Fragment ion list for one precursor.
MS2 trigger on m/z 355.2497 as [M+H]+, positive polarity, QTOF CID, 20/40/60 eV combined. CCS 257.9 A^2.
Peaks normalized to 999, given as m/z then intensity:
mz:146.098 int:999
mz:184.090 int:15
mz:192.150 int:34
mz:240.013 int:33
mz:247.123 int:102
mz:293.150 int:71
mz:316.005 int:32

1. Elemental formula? C21H30N4O
2. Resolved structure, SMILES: Cc1nn(C)c(C)c1C1OCCC1CNC1CCCNc2ccccc21
